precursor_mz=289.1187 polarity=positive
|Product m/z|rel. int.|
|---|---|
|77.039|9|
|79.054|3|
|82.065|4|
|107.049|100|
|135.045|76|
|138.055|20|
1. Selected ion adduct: [M+H]+
2. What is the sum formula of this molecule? C15H16N2O4
3. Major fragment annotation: 138.055 C7H8NO2+, 135.045 C8H7O2+, 107.049 C7H7O+, 82.065 C5H8N+, 77.039 C6H5+
4. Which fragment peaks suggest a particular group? 77.039 = phenyl
5. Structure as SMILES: CC(C)c1ocnc1C(=O)NCc1ccc(C(=O)O)cc1
6. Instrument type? Bruker timsTOF Pro 2
7. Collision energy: 40 eV
8. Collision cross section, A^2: 168.9
